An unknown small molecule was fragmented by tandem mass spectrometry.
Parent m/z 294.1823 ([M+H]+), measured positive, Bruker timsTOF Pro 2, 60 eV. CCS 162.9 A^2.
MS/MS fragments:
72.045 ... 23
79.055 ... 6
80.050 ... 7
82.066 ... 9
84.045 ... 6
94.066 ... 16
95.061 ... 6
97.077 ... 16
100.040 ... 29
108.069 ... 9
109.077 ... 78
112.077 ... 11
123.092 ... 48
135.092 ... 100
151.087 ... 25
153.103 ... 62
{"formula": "C15H23N3O3", "smiles": "Cc1cc(C)n(CC2CN(C3CC(C)OC3=O)CCO2)n1"}
